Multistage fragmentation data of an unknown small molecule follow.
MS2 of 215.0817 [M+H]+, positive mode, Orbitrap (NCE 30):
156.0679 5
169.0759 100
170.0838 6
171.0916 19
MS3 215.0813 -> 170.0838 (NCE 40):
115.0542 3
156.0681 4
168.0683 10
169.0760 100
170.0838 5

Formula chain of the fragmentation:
C12H11N2O2+ -(CHO2)-> C11H10N2+
Question: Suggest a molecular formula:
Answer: C12H10N2O2
Question: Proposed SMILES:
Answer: c1(C(=O)O)nc2ccccc2nc1C1CC1
